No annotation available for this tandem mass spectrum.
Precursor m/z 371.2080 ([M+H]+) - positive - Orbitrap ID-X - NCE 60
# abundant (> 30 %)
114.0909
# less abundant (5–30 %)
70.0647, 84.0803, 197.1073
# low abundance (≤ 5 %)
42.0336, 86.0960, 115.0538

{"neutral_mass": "370.2005", "precursor_ion": "C20H27N4O3+", "fragments": "197.1073 C13H13N2+; 115.0538 C9H7+; 114.0909 C6H12NO+; 84.0803 C5H10N+; 70.0647 C4H8N+; 42.0336 C2H4N+", "formula": "C20H26N4O3", "groups": "tertiary amine, carbamate, benzene ring, morpholine, pyrazole", "smiles": "c1c(C2CN(C(=O)OCCN3CCOCC3)Cc3ccccc32)cnn1C"}
